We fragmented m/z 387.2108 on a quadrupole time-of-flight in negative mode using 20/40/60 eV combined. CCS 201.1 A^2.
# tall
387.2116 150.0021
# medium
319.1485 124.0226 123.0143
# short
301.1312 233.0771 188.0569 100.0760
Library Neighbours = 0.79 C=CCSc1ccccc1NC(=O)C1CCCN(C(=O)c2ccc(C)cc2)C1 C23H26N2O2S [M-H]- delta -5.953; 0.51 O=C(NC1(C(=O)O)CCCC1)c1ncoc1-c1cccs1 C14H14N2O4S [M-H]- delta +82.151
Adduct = [M-H]-
Formula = C22H32N2O2S
Smiles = C1CN(C(=O)C(C)(C)C)CCC1C(=O)Nc1ccccc1SC1CCCC1
